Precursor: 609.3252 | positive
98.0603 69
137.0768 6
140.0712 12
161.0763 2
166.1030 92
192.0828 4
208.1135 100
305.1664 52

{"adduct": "[2M+H]+", "neutral_mass": "304.1587", "formula": "C17H21FN2O2", "fragments": "305.1664 C17H22FN2O2+, 208.1135 C12H15FNO+, 166.1030 C10H13FN+, 98.0603 C5H8NO+", "smiles": "Cc1cc(F)cc2c1CN(C(=O)CC1CCCC(=O)N1)CC2", "instrument": "Bruker timsTOF Pro 2", "collision_energy": "60 eV", "ccs": "232.2"}
